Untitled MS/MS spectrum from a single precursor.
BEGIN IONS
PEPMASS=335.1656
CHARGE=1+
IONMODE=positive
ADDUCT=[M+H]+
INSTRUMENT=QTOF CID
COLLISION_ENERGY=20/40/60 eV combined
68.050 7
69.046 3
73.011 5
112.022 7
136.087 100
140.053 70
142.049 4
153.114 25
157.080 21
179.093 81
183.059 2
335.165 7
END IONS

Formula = C15H22N6OS
Rdbe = 8
Smiles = CCC(NC(=O)NC1CCCn2nc(C)nc21)c1ncc(C)s1
Name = 1-[1-(5-methyl-1,3-thiazol-2-yl)propyl]-3-{2-methyl-5H,6H,7H,8H-[1,2,4]triazolo[1,5-a]pyridin-8-yl}urea
